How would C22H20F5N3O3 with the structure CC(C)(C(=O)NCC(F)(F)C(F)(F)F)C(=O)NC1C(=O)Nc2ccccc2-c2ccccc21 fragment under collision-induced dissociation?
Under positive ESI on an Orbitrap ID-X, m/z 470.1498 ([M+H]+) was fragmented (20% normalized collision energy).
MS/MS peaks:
<peaks>
    (180.0809, 1000) = C13H10N+
    (208.0759, 191) = C14H10NO+
    (218.0601, 25) = C15H8NO+
    (225.1026, 230) = C14H13N2O+
    (251.0816, 81) = C15H11N2O2+
    (293.1288, 25) = C18H17N2O2+
    (321.1235, 140) = C19H17N2O3+
    (470.1494, 80) = C22H21F5N3O3+
</peaks>
